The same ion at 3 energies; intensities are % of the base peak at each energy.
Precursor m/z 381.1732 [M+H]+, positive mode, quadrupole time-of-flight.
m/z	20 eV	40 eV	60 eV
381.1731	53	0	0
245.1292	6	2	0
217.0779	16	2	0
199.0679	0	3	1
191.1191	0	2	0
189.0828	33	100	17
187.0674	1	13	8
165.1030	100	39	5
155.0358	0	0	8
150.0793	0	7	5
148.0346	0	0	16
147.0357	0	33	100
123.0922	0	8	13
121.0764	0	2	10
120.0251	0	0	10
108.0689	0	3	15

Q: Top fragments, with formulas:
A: 217.0779 C12H10FN2O+; 189.0828 C11H10FN2+; 187.0674 C11H8FN2+; 147.0357 C8H4FN2+; 121.0764 C7H9N2+; 120.0251 C7H3FN+
Q: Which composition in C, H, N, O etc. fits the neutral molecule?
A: C21H21FN4O2
Q: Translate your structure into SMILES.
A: CC(=O)Nc1ccc(N(C)C(=O)C2CCN(c3ccc(C#N)cc3F)C2)cc1
